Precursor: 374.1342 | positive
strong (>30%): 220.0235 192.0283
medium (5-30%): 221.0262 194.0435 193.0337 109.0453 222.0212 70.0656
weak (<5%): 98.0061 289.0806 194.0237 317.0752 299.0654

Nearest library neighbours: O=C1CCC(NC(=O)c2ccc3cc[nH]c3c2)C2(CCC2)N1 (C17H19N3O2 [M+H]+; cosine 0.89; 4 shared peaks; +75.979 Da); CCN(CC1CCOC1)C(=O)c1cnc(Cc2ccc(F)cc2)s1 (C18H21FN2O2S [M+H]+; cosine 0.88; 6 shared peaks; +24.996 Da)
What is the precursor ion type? [M+H]+
Molecule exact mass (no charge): 373.1260
Formulas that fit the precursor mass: C19H20FN3O2S (+2.4 ppm), C18H25ClFNO2S (-2.5 ppm), C15H20FN3O7 (-4.3 ppm), C24H20ClNO (+9.6 ppm); 102 CHNOPSFCl formulas within 10 ppm
What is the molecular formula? C19H20FN3O2S
Assign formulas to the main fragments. 220.0235 C11H7FNOS+; 194.0435 C10H9FNS+; 192.0283 C10H7FNS+; 109.0453 C7H6F+; 70.0656 C4H8N+
Is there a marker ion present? 109.0453 = fluorobenzyl; 70.0656 = pyrrolinium (proline/pyrrolidine immonium)
In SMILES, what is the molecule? C(=O)(NC1CC1)C1CCCN1C(=O)c1cnc(Cc2ccccc2F)s1
Instrument: Bruker timsTOF Pro 2
CE: 40 eV
Collision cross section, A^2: 190.9
